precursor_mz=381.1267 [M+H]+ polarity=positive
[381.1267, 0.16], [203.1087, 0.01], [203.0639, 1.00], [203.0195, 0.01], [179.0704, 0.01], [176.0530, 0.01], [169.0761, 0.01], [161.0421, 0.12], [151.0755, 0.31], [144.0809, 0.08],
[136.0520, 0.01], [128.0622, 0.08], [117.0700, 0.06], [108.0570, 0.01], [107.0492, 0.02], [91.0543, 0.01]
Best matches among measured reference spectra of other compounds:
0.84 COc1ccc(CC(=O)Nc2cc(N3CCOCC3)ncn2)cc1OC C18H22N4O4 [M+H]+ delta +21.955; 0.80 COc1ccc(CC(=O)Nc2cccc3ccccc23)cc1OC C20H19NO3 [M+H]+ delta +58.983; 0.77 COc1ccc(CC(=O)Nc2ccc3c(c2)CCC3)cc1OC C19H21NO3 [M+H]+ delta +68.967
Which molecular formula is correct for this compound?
C21H20N2O3S
Write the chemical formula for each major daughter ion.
203.0639 C11H11N2S+; 151.0755 C9H11O2+
Which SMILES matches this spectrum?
COc1ccc(CC(=O)Nc2nc3c(s2)CCc2ccccc2-3)cc1OC
MS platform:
Orbitrap ID-X
Energy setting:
merged NCE 20/30/60
